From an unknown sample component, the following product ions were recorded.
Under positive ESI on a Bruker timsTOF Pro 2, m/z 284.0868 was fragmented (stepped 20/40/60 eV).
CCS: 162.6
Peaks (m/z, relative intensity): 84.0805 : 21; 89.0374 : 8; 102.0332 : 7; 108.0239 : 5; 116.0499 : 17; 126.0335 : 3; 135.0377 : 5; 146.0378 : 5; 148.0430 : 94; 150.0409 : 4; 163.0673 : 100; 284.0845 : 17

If [M+H]+ is correct, the neutral compound is 284.0868 - 1.0073 = 283.0795 Da.
10 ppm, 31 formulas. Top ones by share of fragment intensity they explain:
C13H18NO2PS -0.2 ppm, 99%
C12H14FN3O2S +1.6 ppm, 100%
C14H15ClFNO2 +7.0 ppm, 97%
C13H15FNO3P +7.6 ppm, 99%
C12H11F2N3O3 +9.5 ppm, 100%
C12H14FN3O2S and C12H11F2N3O3 explain the fragments about equally well. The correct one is C12H14FN3O2S (+1.6 ppm, RDBE 7).
Going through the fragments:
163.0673 C9H8FN2+, loss of C3H7NO2S
148.0430 C5H10NO2S+, loss of C7H5FN2
116.0499 C8H6N+, loss of C4H9FN2O2S
102.0332 C7H4N+, loss of C5H11FN2O2S
84.0805 C5H10N+, loss of C7H5FN2O2S
Observed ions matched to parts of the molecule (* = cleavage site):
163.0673 *CCNc1ccc(C#N)cc1F
148.0430 *CCN1CCCS1(=O)=O
102.0332 *c1ccc(C#N)cc1*
These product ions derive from c1(F)cc(C#N)ccc1NCCN1CCCS1(=O)=O, molecular formula C12H14FN3O2S.
